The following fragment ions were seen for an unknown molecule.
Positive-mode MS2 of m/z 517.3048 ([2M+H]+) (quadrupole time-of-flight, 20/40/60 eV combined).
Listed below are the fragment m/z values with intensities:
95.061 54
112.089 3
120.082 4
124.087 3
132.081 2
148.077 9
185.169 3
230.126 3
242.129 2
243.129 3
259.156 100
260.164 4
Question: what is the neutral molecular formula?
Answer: C14H18N4O
Question: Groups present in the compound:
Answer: amide, primary amine, benzene ring, pyrazole
Question: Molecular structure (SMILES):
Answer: Cn1cc(CNC(=O)C(CN)c2ccccc2)cn1
